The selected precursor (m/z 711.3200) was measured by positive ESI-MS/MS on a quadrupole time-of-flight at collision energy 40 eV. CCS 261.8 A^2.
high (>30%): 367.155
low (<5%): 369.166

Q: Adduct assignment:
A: [2M+Na]+
Q: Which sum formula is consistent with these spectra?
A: C18H21FN4O2
